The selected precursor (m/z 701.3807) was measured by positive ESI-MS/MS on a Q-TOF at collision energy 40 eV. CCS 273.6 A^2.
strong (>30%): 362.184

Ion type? [2M+Na]+. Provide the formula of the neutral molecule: C20H25N3O2.
